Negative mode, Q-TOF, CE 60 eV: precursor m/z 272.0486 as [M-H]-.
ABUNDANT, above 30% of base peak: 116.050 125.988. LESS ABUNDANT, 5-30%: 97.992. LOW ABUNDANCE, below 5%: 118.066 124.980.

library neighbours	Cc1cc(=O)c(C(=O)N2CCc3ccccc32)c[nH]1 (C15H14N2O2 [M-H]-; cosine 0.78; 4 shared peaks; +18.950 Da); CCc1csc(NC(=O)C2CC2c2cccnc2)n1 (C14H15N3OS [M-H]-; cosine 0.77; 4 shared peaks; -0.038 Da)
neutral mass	273.0557
formula	C15H12ClNO2
rdbe	10
smiles	O=C(c1ccc(O)c(Cl)c1)N1CCc2ccccc21
